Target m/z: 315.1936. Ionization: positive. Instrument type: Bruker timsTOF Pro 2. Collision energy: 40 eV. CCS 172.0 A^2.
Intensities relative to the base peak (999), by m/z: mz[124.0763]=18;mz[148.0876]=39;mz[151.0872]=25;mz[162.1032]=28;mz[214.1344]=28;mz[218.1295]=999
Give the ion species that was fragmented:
[M+H]+
Which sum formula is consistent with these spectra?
C16H22N6O
Which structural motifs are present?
alcohol; piperidine; pyrimidine
Report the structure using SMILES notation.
Cn1cnnc1CC1(O)CCCN(c2ccnc(C3CC3)n2)C1
